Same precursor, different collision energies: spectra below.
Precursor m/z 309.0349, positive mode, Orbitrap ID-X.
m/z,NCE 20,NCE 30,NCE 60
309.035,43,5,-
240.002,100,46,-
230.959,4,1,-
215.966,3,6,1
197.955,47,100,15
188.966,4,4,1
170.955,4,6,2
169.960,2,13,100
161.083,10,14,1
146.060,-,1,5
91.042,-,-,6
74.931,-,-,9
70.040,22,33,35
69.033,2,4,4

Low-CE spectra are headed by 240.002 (C10H11BrNO+); high-CE spectra are headed by 169.960 (C6H5BrN+).
1. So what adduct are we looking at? [M+H]+
2. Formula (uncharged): C12H13BrN4O
3. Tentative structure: CC(CC(=O)Nc1ccc(Br)cc1)n1cncn1
